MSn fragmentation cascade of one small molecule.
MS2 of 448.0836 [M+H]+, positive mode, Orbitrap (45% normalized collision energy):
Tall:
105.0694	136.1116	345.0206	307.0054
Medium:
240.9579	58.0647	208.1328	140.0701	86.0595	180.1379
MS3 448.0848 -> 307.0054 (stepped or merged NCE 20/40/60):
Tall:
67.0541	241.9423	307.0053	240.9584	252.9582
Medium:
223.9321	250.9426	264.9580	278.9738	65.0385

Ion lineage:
C18H22BrF3N3O2+ -(C7H11NO2)-> C11H11BrF3N2+
Question: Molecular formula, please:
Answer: C18H21BrF3N3O2
Question: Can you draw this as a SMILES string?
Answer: CC1OC2(CC3CCC(C2)N3c2ncc(C(F)(F)F)cc2Br)CN(C)C1=O
